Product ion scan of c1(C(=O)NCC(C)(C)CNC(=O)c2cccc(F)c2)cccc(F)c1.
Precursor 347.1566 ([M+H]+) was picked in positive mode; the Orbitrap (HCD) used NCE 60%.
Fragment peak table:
TALL, over 30%: m/z 123.0238
MEDIUM, 5 to 30%: m/z 113.0395,207.1292
SHORT, up to 5%: m/z 69.0696,86.0962,140.0503
